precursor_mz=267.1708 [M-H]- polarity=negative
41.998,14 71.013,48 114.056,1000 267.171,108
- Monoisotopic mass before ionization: 268.1787
- Determine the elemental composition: C14H24N2O3
- Output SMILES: CC(NC(=O)NC1CC(C(=O)O)C1)C1CCCCC1
- MS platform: Orbitrap ID-X
- CE: merged NCE 20/30/60
